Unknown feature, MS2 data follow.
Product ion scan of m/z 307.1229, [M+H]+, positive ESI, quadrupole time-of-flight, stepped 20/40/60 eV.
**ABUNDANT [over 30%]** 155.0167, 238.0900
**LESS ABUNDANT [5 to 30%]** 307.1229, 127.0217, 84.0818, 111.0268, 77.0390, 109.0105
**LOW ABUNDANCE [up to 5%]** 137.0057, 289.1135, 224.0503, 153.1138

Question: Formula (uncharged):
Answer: C14H18N4O2S
Question: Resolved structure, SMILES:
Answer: Cc1sc(C(=O)O)cc1CN1CCCC(n2cncn2)C1
Question: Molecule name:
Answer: 5-methyl-4-{[3-(1H-1,2,4-triazol-1-yl)piperidin-1-yl]methyl}thiophene-2-carboxylic acid
